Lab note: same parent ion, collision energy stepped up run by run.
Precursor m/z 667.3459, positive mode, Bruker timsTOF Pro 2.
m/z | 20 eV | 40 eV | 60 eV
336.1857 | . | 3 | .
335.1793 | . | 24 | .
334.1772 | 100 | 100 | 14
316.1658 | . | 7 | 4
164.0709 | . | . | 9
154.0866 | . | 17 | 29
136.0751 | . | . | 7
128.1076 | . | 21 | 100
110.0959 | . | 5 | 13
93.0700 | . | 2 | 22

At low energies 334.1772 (C17H24N3O4+) dominates the spectrum; 128.1076 (C7H14NO+) does so at high energies.
Q: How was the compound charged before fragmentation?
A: [2M+H]+
Q: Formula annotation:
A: C17H23N3O4
Q: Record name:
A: N-{[3-(carbamoylmethoxy)phenyl]methyl}-3-hydroxy-8-azabicyclo[3.2.1]octane-8-carboxamide
Q: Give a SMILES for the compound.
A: NC(=O)COc1cccc(CNC(=O)N2C3CCC2CC(O)C3)c1
